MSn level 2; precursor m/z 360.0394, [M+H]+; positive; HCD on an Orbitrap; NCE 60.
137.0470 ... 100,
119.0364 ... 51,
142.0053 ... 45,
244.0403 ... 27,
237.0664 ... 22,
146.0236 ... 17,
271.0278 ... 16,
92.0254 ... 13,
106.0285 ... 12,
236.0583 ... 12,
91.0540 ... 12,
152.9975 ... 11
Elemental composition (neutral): C16H10ClN3O5.
